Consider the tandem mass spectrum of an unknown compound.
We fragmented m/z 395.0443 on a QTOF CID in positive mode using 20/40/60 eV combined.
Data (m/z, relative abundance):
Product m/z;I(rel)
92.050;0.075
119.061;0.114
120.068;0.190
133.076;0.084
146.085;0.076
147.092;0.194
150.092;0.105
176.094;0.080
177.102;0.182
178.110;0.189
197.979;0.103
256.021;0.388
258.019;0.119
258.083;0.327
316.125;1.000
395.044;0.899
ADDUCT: [M+H]+
NEUTRAL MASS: 394.0362
FRAGMENTS: 316.125 C14H21FN2O3S+, 178.110 C10H14N2O+, 147.092 C9H11N2+
NEUTRAL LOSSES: Br (a bromine radical) to 316.125
FORMULA: C14H20BrFN2O3S
GROUPS: aniline nitrogen, sulfonamide, benzene ring, morpholine, aryl bromide
SMILES: O=S(=O)(CCCCF)Nc1cc(N2CCOCC2)ccc1Br
